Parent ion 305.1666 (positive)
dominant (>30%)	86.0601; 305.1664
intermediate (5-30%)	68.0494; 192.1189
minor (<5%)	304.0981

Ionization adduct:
[M+H]+
Monoisotopic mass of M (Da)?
304.1587
MolecularFormula:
C17H21FN2O2
What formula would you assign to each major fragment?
192.1189 C12H15FN+, 86.0601 C4H8NO+, 68.0494 C4H6N+
Proposed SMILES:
O=C(C1CC(O)CN1)N1CC2(CCCC2)c2c(F)cccc21
MS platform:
Bruker timsTOF Pro 2
Energy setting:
20 eV
CCS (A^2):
174.3
